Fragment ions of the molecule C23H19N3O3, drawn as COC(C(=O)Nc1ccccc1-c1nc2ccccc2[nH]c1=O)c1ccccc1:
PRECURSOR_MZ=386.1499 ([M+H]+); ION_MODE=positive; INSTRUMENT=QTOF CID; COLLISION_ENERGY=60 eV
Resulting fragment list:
180.081 <100>
121.065 <65>
296.119 <54>
193.088 <36>
307.111 <30>
324.113 <30>
281.107 <30>
308.118 <29>
205.077 <28>
165.071 <28>
298.135 <25>
248.082 <24>
91.055 <23>
192.082 <19>
306.104 <18>
179.073 <17>
280.101 <17>
206.084 <16>
230.071 <15>
77.039 <12>
Ion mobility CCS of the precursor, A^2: 182.7
